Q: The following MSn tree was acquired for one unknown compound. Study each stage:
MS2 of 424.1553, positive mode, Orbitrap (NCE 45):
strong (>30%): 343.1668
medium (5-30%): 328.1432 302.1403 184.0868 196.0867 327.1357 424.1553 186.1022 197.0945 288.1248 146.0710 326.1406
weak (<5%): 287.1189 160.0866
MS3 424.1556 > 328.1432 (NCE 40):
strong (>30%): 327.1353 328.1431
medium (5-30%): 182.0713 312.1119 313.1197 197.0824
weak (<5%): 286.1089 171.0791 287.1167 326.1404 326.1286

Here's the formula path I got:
C20H22N7O2S+ -(CH6NO2S)-> C19H16N6+
Which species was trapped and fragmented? [M+H]+. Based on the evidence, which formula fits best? C20H21N7O2S. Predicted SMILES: Cc1ccc(Nc2nccc(N(C)c3ccc4c(C)[nH]nc4c3)n2)cc1S(N)(=O)=O. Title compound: VEGFR-2-IN-6.
